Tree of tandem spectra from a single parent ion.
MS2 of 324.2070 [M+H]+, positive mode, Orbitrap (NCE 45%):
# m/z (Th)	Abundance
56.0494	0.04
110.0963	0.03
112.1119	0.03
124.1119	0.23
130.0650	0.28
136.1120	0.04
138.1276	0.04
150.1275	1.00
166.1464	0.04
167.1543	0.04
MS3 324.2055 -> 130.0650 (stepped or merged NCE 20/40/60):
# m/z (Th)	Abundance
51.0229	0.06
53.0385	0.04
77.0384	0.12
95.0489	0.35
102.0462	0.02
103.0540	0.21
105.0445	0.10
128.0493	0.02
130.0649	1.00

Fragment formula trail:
C20H26N3O+ -(C11H18N2O)-> C9H8N+
Formula: C20H25N3O
Name: 2-(1H-indol-3-yl)-1-(3-{octahydrocyclopenta[c]pyrrol-2-yl}azetidin-1-yl)ethan-1-one
Smiles: O=C(Cc1c[nH]c2ccccc12)N1CC(N2CC3CCCC3C2)C1
